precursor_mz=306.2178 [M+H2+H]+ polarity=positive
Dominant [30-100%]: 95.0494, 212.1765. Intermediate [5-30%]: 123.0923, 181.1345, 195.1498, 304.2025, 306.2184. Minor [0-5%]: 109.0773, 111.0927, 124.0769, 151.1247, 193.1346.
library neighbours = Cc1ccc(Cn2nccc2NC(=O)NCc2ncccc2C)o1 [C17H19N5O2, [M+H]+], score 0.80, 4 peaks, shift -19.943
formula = C17H25N3O2
fragments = 195.1498 C11H19N2O+, 181.1345 C10H17N2O+, 123.0923 C7H11N2+, 111.0927 C6H11N2+, 95.0494 C6H7O+
groups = secondary amine; furan; pyrazole
smiles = Cc1nn(C)c(C)c1C1OCCC1CNCc1ccoc1C
instrument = Bruker timsTOF Pro 2
collision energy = 20/40/60 eV combined
ccs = 168.3
